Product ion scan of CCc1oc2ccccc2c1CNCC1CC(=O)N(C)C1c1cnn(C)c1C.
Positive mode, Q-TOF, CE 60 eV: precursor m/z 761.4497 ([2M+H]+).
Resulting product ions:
INTENSE [30-100%]: m/z 159.0813 [C11H11O+] 194.1292 [C10H16N3O+]
MODERATE [5-30%]: m/z 98.0605 [C5H8NO+] 223.1549 [C11H19N4O+]
FAINT [0-5%]: m/z 131.0849 [C10H11+]
CCS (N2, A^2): 277.3
